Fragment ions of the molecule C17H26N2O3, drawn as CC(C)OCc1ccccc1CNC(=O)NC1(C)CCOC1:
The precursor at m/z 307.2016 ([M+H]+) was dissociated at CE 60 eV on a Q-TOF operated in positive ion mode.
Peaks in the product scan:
strong (>30%): 77.039 [C6H5+] 91.055 [C7H7+] 93.071 [C7H9+] 120.082 [C8H10N+]
medium (5-30%): 118.066 [C8H8N+] 146.061 [C9H8NO+]
weak (<5%): 85.065 [C5H9O+] 103.055 [C8H7+] 105.070 [C8H9+] 117.058 [C8H7N+] 119.050 [C8H7O+]
Collision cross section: 171.8
